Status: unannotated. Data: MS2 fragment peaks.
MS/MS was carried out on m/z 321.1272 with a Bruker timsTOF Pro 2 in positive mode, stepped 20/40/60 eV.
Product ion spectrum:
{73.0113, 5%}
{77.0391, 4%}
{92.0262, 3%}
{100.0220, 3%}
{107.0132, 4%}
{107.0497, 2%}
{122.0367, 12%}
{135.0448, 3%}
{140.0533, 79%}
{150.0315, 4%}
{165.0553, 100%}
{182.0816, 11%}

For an [M+H]+ ion, the uncharged species has mass 321.1272 - 1.0073 = 320.1199 Da.
Exam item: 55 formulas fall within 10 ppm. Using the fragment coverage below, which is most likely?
C9H20N8OS2 -0.7 ppm, 100%
C16H20N2O3S +1.4 ppm, 100%
C13H21FN2O4S -2.1 ppm, 100%
C11H21ClN6OS +4.1 ppm, 100%
Tie-break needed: C16H20N2O3S = C9H20N8OS2 on fragment coverage. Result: C16H20N2O3S (+1.4 ppm, RDBE 8).
Peak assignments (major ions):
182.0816 C9H12NO3+, loss of C7H9NS
165.0553 C9H9O3+, loss of C7H12N2S
150.0315 C8H6O3+, loss of C8H15N2S
140.0533 C7H10NS+, loss of C9H11NO3
135.0448 C8H7O2+, loss of C8H14N2OS; methylenedioxybenzyl or methoxybenzoyl
122.0367 C7H6O2+, loss of C9H15N2OS
77.0391 C6H5+, loss of C10H16N2O3S; phenyl
Substructure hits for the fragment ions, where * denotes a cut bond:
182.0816 *NC(=O)c1ccc(OC)cc1OC
165.0553 *C(=O)c1ccc(OC)cc1OC
140.0533 *C(C)(C)c1ncc(C)s1
135.0448 *c1ccc(OC)cc1OC
The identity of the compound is COc1ccc(C(=O)NC(C)(C)c2ncc(C)s2)c(OC)c1, formula C16H20N2O3S.
